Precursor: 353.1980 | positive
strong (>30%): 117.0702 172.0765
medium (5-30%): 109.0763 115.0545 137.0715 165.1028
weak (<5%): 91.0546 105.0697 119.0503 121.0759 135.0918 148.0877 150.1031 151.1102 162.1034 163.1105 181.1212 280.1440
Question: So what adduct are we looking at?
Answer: [M+H]+
Question: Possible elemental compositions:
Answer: C11H26FN8O2P (+1.9 ppm), C20H24N4O2 (+2.3 ppm), C13H21FN10O (+6.6 ppm), C17H30F2O3S (+6.7 ppm), C14H29ClN4O4 (+8.5 ppm); 40 CHNOPSFCl formulas within 10 ppm
Question: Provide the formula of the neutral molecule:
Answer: C20H24N4O2
Question: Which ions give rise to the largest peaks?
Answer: 172.0765 C11H10NO+, 165.1028 C9H13N2O+, 150.1031 C8H12N3+, 137.0715 C7H9N2O+, 109.0763 C6H9N2+
Question: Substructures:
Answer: secondary amine; benzene ring; pyrazole
Question: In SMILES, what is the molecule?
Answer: Cc1ccc(-c2cnc(CNC3CCOC3c3cn(C)nc3C)o2)cc1
Question: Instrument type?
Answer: Bruker timsTOF Pro 2
Question: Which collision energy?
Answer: 40 eV
Question: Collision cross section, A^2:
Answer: 190.7
